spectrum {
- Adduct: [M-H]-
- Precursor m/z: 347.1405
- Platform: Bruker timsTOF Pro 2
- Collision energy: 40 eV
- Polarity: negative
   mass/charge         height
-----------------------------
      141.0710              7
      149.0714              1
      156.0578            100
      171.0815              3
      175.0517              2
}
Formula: C21H20N2O3
Name: 4-[2-(7-methoxynaphthalen-1-yl)acetamido]-2-methylbenzamide
Smiles: COc1ccc2cccc(CC(=O)Nc3ccc(C(N)=O)c(C)c3)c2c1
